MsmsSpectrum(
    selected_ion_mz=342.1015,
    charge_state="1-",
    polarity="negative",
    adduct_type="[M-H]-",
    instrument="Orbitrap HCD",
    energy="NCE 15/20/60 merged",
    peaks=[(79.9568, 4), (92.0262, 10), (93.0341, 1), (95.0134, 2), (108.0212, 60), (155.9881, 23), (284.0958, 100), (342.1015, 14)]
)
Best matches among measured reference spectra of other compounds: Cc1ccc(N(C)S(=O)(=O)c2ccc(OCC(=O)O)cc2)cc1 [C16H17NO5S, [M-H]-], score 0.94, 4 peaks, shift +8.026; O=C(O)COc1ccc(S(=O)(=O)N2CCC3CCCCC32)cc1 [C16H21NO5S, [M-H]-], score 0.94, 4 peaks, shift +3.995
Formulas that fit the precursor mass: C15H21NO6S (-0.5 ppm), C11H17F4N5OS (-0.6 ppm), C8H16ClF2N9O2 (+1.2 ppm), C11H18ClN9S (-1.9 ppm), C12H18F4N3O2P (+4.4 ppm); 31 CHNOPSFCl formulas within 5 ppm
What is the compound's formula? C15H21NO6S
Structural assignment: CN(CC1CCOCC1)S(=O)(=O)c1ccc(OCC(=O)O)cc1
